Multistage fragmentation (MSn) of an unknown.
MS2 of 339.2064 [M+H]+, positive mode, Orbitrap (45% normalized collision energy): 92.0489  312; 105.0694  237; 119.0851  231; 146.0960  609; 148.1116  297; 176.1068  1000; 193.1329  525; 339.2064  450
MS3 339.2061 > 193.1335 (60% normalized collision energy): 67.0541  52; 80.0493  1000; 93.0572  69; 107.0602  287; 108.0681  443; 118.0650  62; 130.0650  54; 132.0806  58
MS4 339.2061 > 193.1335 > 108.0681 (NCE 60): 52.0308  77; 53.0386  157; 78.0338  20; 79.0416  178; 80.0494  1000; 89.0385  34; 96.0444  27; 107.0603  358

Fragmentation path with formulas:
C21H27N2O2+ -(C10H10O)-> C11H17N2O+ -(C5H9O)-> C6H8N2+
1. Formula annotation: C21H26N2O2
2. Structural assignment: Cc1ccccc1CCC(=O)NC(c1cccnc1)C1CCOCC1
